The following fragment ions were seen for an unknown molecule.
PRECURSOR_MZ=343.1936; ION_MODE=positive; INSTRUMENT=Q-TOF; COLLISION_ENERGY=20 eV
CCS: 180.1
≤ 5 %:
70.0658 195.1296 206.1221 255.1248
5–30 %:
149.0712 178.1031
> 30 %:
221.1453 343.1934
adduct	[M+H]+
formula	C19H23FN4O
groups	amide, tertiary amine, aniline nitrogen, benzene ring, pyridine, piperazine, aryl fluoride
smiles	CC(NC(=O)c1ccccn1)c1cc(F)ccc1N1CCN(C)CC1
name	N-{1-[5-fluoro-2-(4-methylpiperazin-1-yl)phenyl]ethyl}pyridine-2-carboxamide
